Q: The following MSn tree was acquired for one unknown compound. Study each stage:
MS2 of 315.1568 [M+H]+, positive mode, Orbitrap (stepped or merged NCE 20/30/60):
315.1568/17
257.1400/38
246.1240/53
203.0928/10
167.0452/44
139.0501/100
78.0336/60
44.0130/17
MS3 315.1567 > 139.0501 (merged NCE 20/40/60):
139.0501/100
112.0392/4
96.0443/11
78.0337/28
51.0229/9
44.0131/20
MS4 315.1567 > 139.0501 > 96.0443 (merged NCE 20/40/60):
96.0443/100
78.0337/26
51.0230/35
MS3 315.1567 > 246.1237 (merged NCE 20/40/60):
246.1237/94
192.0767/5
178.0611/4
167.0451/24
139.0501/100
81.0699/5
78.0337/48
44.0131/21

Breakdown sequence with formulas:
C15H19N6O2+ -(C2H3N3)-> C13H16N3O2+
From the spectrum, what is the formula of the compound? C15H18N6O2
Identify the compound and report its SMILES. NC(=O)c1ccc(C(=O)N2CCCC(Cn3ccnn3)C2)nc1
